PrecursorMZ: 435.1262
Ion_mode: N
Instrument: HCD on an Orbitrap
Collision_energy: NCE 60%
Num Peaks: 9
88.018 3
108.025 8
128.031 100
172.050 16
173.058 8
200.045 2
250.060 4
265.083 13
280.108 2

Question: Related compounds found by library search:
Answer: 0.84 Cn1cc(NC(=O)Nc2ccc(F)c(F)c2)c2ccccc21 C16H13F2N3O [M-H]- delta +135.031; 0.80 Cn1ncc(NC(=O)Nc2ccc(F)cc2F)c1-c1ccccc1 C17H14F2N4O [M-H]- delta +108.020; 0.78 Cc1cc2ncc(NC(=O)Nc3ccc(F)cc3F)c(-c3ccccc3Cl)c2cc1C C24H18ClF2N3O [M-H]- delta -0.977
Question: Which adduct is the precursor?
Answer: [M-H]-
Question: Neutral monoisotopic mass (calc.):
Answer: 436.1347
Question: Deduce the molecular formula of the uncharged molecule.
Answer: C23H18F2N4O3
Question: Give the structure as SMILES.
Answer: COc1ccc(-n2c(C)nc3ccc(NC(=O)Nc4cc(F)ccc4F)cc3c2=O)cc1
Question: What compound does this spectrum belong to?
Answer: 1-(2,5-Difluorophenyl)-3-(3-(4-methoxyphenyl)-2-methyl-4-oxo-3,4-dihydroquinazolin-6-yl)urea
